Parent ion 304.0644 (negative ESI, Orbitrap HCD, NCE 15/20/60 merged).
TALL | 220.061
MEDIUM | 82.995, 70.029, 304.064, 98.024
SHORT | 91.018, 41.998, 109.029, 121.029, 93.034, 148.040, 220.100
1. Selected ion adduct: [M-H]-
2. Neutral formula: C15H15NO4S
3. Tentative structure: CC(O)(CNC(=O)c1ccc2c(c1)OCO2)c1cccs1
